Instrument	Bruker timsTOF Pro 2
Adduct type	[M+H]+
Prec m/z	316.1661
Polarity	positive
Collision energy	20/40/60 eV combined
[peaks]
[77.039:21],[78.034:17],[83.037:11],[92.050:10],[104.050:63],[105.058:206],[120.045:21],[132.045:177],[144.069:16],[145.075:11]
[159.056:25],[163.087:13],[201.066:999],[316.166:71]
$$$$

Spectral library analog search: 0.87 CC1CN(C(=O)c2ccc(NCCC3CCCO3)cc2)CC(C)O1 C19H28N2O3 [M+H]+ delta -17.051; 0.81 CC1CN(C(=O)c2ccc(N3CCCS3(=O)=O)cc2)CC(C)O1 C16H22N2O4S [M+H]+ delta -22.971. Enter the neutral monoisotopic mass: 315.1583. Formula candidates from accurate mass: C11H27Cl2N5O (-1.4 ppm), C17H21N3O3 (+1.7 ppm), C9H25N5O5S (+3.8 ppm), C13H25F3NO2P (+4.2 ppm), C12H21F4N3O2 (+5.8 ppm); 34 CHNOPSFCl formulas within 10 ppm. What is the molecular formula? C17H21N3O3. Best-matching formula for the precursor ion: C17H22N3O3+. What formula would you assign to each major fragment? 201.066 C11H9N2O2+, 132.045 C8H6NO+, 105.058 C7H7N+, 104.050 C7H6N+. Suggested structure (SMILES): CN(C(=O)c1ccc(NCc2ccon2)cc1)C1CCOCC1. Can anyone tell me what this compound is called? N-methyl-N-(oxan-4-yl)-4-{[(1,2-oxazol-3-yl)methyl]amino}benzamide.
